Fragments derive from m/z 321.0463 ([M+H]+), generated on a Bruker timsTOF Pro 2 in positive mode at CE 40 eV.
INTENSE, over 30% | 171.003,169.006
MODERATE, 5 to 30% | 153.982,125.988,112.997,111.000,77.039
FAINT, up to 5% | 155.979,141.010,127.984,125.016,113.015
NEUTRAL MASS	320.0386
FORMULA	C15H13ClN2O2S
SMILES	COc1ccc(Cl)cc1C(=O)Nc1sc(C)c(C)c1C#N
NAME	5-chloro-N-(3-cyano-4,5-dimethylthiophen-2-yl)-2-methoxybenzamide
